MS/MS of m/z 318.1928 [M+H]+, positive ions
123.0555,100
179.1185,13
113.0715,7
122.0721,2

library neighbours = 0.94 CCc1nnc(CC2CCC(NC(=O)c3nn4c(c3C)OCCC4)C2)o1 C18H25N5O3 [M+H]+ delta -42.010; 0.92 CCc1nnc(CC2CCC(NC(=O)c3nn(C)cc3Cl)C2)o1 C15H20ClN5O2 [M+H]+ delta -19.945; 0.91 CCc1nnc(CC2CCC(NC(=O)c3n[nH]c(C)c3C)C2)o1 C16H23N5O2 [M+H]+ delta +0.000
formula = C16H23N5O2
fragments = 179.1185 C10H15N2O+, 123.0555 C6H7N2O+, 113.0715 C5H9N2O+
smiles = n1nc(CC2CCC(NC(=O)c3cc(C)n(C)n3)C2)oc1CC
instrument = Bruker timsTOF Pro 2
collision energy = 40 eV
ccs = 175.5
